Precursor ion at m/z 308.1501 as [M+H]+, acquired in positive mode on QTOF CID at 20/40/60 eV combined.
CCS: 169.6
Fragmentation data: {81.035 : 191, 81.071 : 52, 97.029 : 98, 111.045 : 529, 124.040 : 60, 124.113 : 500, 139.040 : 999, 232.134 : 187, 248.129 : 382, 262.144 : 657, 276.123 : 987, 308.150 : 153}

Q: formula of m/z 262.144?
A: C15H20NO3+
Q: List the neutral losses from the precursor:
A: CH4O (methanol) to 276.123, CH2O2 (formic acid (or H2O + CO)) to 262.144
Q: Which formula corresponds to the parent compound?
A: C16H21NO5
Q: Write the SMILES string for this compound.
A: COCc1ccc(C(=O)N2C(C(=O)O)CC3CCCCC32)o1
